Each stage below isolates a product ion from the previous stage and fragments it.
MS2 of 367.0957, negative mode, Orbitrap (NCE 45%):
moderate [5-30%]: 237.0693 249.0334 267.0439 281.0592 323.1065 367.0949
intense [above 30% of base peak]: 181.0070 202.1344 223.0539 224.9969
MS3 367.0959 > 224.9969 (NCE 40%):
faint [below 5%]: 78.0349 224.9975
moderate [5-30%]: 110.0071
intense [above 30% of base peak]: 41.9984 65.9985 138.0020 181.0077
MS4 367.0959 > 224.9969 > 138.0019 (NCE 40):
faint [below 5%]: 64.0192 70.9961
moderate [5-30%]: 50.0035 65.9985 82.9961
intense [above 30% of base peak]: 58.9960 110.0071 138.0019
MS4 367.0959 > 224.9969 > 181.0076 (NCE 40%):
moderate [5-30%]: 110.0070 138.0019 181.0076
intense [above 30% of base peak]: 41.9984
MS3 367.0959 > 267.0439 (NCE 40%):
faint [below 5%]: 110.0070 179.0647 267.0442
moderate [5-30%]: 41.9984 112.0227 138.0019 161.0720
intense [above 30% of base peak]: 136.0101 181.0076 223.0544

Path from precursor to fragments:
C16H19N2O6S- -(C8H14O2)-> C8H5N2O4S- -(CO2)-> C7H5N2O2S-
C16H19N2O6S- -(C5H8O2)-> C11H11N2O4S-
Which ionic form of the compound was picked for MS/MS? [M-H]-. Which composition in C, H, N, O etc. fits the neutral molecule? C16H20N2O6S. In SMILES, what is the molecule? Cc1c(C(=O)O)sc2[nH]c(=O)n(C(C)(C)C(=O)OC(C)(C)C)c(=O)c12.
